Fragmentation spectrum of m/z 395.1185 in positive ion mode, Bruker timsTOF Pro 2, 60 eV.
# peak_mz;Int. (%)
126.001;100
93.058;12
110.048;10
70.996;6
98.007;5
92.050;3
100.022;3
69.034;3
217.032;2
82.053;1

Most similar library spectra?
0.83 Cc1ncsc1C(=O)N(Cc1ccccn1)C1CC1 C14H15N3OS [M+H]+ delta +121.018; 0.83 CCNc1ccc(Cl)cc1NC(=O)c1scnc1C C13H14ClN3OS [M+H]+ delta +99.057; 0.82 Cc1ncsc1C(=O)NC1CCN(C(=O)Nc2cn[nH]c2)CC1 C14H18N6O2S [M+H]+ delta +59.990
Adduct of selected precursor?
[M+H]+
Possible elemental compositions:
C20H18N4O3S (+3.2 ppm), C19H22O7S (+6.6 ppm), C25H18N2OS (-7.0 ppm), C14H20ClF5N2O3 (+7.5 ppm), C15H29Cl2FO4S (-9.0 ppm); 184 CHNOPSFCl formulas within 10 ppm
What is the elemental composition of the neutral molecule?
C20H18N4O3S
Compound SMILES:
O=C(Nc1ncccc1OCc1ccncc1)c1ccc(NC(=O)C2CC2)s1
